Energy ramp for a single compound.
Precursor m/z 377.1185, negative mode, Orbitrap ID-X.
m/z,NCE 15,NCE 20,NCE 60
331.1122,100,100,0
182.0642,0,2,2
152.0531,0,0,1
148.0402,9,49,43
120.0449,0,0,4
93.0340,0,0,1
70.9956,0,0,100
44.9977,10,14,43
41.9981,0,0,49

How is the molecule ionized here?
[M+HCOO]-
Top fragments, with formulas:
331.1122 C17H19N2O3S-; 148.0402 C8H6NO2-; 41.9981 CNO-
State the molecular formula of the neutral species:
C17H20N2O3S
Annotation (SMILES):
Cc1nc(C2CCCOC2)sc1C(=O)NCc1cccc(O)c1
